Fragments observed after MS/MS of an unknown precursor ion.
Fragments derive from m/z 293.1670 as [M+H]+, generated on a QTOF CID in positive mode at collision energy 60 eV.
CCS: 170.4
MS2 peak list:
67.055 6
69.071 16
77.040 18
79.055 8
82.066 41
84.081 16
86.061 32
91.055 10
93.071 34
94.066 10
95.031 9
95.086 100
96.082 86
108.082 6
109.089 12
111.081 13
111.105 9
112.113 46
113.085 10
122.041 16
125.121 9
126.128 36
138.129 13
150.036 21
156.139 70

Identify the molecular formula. C16H21FN2O2. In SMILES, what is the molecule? C1N(Cc2nc3ccc(F)cc3o2)CCC1(CO)CCC.
